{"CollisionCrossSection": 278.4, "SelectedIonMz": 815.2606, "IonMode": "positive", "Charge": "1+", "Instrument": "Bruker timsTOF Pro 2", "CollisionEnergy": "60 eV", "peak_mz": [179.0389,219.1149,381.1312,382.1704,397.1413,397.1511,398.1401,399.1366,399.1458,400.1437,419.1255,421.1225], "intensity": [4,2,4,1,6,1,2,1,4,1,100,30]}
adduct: [2M+Na]+
formula: C21H21ClN4O2
groups: amide, benzene ring, pyrazole, aryl chloride
name: N-(3-butanamido-2-methylphenyl)-1-(2-chlorophenyl)-1H-pyrazole-4-carboxamide
smiles: CCCC(=O)Nc1cccc(NC(=O)c2cnn(-c3ccccc3Cl)c2)c1C
